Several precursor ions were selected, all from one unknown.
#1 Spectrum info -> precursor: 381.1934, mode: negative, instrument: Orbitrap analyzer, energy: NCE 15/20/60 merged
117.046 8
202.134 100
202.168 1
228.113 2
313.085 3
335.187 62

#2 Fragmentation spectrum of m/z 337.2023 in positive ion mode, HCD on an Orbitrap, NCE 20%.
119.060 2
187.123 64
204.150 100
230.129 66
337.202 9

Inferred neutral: 336.1952 from 381.1934 as [M+HCOO]-; 336.1950 from 337.2023 as [M+H]+
1. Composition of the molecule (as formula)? C20H24N4O
2. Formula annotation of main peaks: from the [M+H]+ precursor, 230.129 C13H16N3O+, 204.150 C12H18N3+, 187.123 C12H15N2+
3. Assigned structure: CCC(C)C(NC(=O)NCc1ccccc1)c1nc2ccccc2[nH]1
